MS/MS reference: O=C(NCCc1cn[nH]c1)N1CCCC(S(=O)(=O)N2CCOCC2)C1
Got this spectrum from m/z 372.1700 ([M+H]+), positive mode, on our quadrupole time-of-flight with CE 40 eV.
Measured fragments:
BEGIN PEAKS
  82.0655 ... 2 <C5H8N+>
  84.0813 ... 100 <C5H10N+>
  88.0762 ... 4 <C4H10NO+>
  95.0609 ... 6 <C5H7N2+>
  110.0605 ... 13 <C6H8NO+>
  114.0556 ... 6
  197.1291 ... 16
END PEAKS
Collision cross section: 179.7
